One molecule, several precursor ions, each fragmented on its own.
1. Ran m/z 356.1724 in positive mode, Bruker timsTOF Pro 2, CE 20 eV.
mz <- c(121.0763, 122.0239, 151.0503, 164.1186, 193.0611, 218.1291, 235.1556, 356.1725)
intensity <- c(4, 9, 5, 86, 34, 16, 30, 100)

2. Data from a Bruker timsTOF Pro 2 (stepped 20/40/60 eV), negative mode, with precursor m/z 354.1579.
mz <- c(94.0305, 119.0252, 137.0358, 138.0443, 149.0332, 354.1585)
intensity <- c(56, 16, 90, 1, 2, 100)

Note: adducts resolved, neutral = 355.1651 from 356.1724 as [M+H]+; 355.1652 from 354.1579 as [M-H]-.
Empirical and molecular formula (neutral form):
C18H21N5O3
Fragment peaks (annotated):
from the [M-H]- precursor, 137.0358 C6H5N2O2-, 119.0252 C6H3N2O-, 94.0305 C5H4NO-
Q: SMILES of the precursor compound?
O=C(NCCC(=O)N1CCN(c2ccccn2)CC1)c1ccc(O)nc1
